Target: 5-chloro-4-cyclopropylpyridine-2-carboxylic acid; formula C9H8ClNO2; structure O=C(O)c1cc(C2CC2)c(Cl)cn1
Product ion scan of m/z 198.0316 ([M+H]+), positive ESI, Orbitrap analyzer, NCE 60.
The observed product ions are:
intense, >30%: 89.0382, 116.0492, 117.0570, 123.9946, 170.0367 | moderate, 5-30%: 72.9836, 90.0461, 96.9836, 112.0071, 125.0150 | faint, <5%: 48.9837, 61.9789, 65.0382, 98.9993, 134.0598, 151.0181
